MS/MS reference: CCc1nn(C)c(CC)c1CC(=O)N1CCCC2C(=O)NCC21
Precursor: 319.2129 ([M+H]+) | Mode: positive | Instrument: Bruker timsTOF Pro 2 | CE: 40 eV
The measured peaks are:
123.092 [7]; 141.103 [3]; 151.124 [100]; 179.118 [6]; 319.213 [4]
CCS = 183.7
